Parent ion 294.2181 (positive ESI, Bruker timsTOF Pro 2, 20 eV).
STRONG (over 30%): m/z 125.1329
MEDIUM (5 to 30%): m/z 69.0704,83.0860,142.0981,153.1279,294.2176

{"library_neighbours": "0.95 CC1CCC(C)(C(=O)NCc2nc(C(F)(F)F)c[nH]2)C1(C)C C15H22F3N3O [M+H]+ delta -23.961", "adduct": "[M+H]+", "formula": "C16H27N3O2", "fragments": "153.1279 C10H17O+, 142.0981 C6H12N3O+, 125.1329 C9H17+, 83.0860 C6H11+, 69.0704 C5H9+", "smiles": "Cc1noc(C(C)N(C)C(=O)C2CC(C)CC(C)(C)C2)n1"}
